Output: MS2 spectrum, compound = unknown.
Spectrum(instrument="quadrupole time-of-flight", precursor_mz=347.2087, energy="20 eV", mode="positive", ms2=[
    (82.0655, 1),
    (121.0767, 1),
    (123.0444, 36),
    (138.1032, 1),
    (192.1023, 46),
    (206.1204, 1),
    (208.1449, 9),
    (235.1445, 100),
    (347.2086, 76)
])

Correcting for [M+H]+, the parent compound comes out at 347.2087 - 1.0073 = 346.2014 Da.
Of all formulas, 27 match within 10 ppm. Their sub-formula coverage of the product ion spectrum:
C11H26N10OS +0.7 ppm, 100%
C18H26N4O3 +2.7 ppm, 99%
C13H27ClN8O +5.2 ppm, 100%
Parsimony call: C18H26N4O3 (+2.7 ppm, RDBE 8) beats C11H26N10OS, which covers the fragments equally but needs more heteroatom kinds.
Explained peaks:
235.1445 C13H19N2O2+, loss of C5H8N2O
208.1449 C11H18N3O+, loss of C7H9NO2
192.1023 C11H14NO2+, loss of C7H13N3O
123.0444 C7H7O2+, loss of C11H20N4O
Putative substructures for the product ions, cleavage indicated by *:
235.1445 *CN1CCC(NC(=O)c2cc(C)oc2C)CC1
208.1449 *C1CCN(Cc2noc(C(C)C)n2)CC1
123.0444 *C(=O)c1cc(C)oc1C
Matched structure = 2,5-dimethyl-N-(1-{[5-(propan-2-yl)-1,2,4-oxadiazol-3-yl]methyl}piperidin-4-yl)furan-3-carboxamide, C18H26N4O3, Cc1cc(C(=O)NC2CCN(Cc3noc(C(C)C)n3)CC2)c(C)o1
